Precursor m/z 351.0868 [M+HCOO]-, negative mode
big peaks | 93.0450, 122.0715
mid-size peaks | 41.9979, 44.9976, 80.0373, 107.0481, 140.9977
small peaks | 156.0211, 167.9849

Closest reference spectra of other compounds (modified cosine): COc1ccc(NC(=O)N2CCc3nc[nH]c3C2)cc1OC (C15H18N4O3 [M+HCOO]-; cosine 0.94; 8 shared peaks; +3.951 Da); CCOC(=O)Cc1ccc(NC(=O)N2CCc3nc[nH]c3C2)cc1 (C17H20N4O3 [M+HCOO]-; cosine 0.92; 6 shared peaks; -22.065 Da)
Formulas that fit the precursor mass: C14H15ClN4O2 (+0.8 ppm), C9H18ClF3N4S (-2.2 ppm), C14H23ClOS2 (+2.3 ppm); 29 CHNOPSFCl formulas within 5 ppm
Formula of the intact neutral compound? C14H15ClN4O2
Proposed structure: COc1ccc(Cl)cc1NC(=O)N1CCc2nc[nH]c2C1
What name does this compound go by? N-(5-CHLORO-2-METHOXYPHENYL)-1H,4H,5H,6H,7H-IMIDAZO[4,5-C]PYRIDINE-5-CARBOXAMIDE
Instrument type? Orbitrap ID-X
Collision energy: NCE 60%
